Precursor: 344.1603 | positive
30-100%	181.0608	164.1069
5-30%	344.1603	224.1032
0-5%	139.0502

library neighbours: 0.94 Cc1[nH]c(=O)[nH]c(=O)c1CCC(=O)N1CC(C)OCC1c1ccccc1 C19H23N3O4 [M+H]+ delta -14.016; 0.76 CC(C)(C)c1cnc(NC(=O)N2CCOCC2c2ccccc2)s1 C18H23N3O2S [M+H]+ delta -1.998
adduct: [M+H]+
neutral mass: 343.1532
formula: C18H21N3O4
fragments: 224.1032 C10H14N3O3+, 181.0608 C8H9N2O3+, 164.1069 C10H14NO+
smiles: c1ccccc1C1COCCN1C(=O)CCc1c(C)[nH]c(=O)[nH]c1=O
instrument: Orbitrap ID-X
collision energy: NCE 15
